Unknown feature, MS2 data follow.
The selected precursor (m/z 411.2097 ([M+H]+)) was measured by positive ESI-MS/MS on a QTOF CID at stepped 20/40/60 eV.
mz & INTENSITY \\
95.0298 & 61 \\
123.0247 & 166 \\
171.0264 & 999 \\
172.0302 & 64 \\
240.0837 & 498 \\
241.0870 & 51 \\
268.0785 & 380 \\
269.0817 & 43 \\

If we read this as [M+H]+, the neutral should be 411.2097 - 1.0073 = 410.2024 Da.
formula_candidates=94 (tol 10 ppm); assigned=C21H28F2N2O4; error=+1.7 ppm; rdbe=8
With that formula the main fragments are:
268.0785 C13H12F2NO3+, loss of C8H17NO
240.0837 C12H12F2NO2+, loss of C9H17NO2
171.0264 C8H5F2O2+, loss of C13H24N2O2
The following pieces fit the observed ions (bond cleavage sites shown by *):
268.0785 *C(=O)C1CCCN1C(=O)c1ccccc1OC(F)F
240.0837 *C1CCCN1C(=O)c1ccccc1OC(F)F
171.0264 *C(=O)c1ccccc1OC(F)F
Best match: O=C(C1CCCN1C(=O)c1ccccc1OC(F)F)N1CCC(CCCO)CC1 [C21H28F2N2O4]
Because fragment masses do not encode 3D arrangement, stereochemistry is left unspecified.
